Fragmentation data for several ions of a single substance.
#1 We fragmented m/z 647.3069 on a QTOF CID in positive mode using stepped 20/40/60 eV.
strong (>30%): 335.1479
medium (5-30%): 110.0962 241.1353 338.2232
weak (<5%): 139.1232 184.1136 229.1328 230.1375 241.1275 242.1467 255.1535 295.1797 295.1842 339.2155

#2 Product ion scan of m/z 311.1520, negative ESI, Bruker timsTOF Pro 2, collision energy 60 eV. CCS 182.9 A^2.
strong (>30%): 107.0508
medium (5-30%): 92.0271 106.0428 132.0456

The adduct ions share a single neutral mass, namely 312.1588 from 647.3069 as [2M+Na]+, 312.1593 from 311.1520 as [M-H]-.
Deduce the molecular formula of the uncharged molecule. C17H20N4O2
Formula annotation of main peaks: from the [2M+Na]+ precursor, 335.1479 C17H20N4NaO2+
Output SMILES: Cc1cc(O)ccc1C(=O)NCc1nnc(C2CC2)n1C1CC1
